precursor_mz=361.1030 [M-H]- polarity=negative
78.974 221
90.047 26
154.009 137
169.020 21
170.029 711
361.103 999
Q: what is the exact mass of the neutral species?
362.1100
Identify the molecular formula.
C18H19FN2O3S
Structural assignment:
NS(=O)(=O)c1ccc(CC(=O)NC2CCCc3ccc(F)cc32)cc1
MS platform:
Bruker timsTOF Pro 2
Energy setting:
stepped 20/40/60 eV
Collision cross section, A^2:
185.5
